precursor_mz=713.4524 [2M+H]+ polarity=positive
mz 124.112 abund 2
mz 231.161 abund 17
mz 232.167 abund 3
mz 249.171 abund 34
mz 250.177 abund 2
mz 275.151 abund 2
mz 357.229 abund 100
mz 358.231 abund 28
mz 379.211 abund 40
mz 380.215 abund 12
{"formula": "C20H28N4O2", "precursor_ion": "C40H57N8O4+", "rdbe": "9", "smiles": "c1cn(C)nc1C(=O)NC1CCCC2CN(C(=O)C3CC34CCC4)CC21", "instrument": "Bruker timsTOF Pro 2", "collision_energy": "stepped 20/40/60 eV", "ccs": "268.7"}
